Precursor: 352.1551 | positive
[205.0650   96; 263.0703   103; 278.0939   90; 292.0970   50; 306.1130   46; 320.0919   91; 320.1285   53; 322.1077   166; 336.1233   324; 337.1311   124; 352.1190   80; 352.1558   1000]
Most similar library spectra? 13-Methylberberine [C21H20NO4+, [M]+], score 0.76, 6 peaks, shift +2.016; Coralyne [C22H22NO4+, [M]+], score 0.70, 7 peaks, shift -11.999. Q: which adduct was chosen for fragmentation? [M+H-H2O]+. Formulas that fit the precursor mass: C22H27NS2 (-0.3 ppm), C13H25ClFN5O4 (+1.3 ppm), C21H23NO5 (+2.1 ppm), C11H24FN7O4S (-2.9 ppm), C15H25F2NO7 (-4.1 ppm); 31 CHNOPSFCl formulas within 5 ppm. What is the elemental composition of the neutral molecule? C21H23NO5. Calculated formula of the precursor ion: C21H22NO4+. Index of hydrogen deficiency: 11. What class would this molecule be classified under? Organoheterocyclic compounds / Benzazepines. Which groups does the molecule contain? phenol; methoxy; tertiary amine; benzene ring. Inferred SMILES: CN1CCc2cc(OC)c(O)cc2C2(OC)Cc3ccc4c(c3C12)OCO4. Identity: Fumaritridine. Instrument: Orbitrap ID-X, MSn scans merged into one pseudo-MS2. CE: stepped or merged NCE 20/40/45/60.
